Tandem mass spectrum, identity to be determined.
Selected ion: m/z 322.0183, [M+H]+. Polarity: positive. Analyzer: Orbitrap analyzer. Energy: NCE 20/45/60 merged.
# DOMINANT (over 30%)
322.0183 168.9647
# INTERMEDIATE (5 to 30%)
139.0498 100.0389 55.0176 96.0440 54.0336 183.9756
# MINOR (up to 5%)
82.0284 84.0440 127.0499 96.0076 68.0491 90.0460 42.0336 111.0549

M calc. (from [M+H]+): 322.0183 - 1.0073 = 321.0110 Da
The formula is C13H12BrN3O2 (-0.8 ppm, RDBE 9).
Formulas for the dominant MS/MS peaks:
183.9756 C7H7BrN+, loss of C6H6N2O2
168.9647 C7H6Br+, loss of C6H7N3O2
139.0498 C6H7N2O2+, loss of C7H6BrN
90.0460 C7H6+, loss of C6H7BrN3O2
Substructures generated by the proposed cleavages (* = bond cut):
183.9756 *NCc1cccc(Br)c1
168.9647 *Cc1cccc(Br)c1
139.0498 *C(=O)c1cnc(OC)nc1
90.0460 *Cc1cccc(*)c1
Which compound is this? N-[(3-BROMOPHENYL)METHYL]-2-METHOXYPYRIMIDINE-5-CARBOXAMIDE, C13H12BrN3O2, SMILES COc1ncc(C(=O)NCc2cccc(Br)c2)cn1.
